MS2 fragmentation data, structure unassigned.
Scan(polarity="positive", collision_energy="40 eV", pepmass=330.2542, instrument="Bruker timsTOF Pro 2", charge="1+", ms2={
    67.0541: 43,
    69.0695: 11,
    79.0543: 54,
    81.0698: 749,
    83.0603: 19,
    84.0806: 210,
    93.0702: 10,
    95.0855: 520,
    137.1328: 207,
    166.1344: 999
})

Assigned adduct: [M+H]+. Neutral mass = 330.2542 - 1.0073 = 329.2469 Da.
Mass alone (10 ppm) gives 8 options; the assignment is C20H31N3O, error +0.6 ppm, RDBE 7.
Working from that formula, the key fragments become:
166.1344 C9H16N3+, loss of C11H16O
137.1328 C10H17+, loss of C10H15N3O
95.0855 C7H11+, loss of C13H21N3O
84.0806 C5H10N+, loss of C15H22N2O; tetrahydropyridinium (piperidine type)
81.0698 C6H9+, loss of C14H23N3O
79.0543 C6H7+, loss of C14H25N3O
67.0541 C5H7+, loss of C15H25N3O
Fragment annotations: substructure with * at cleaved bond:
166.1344 *N1CCC(c2ccnn2C)CC1
137.1328 *C1CCC2CCCCC2C1
84.0806 *C1CCN(*)CC1
81.0698 *C1CCCCC1*
Record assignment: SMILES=Cn1nccc1C1CCN(C(=O)C2CCC3CCCCC3C2)CC1; formula=C20H31N3O
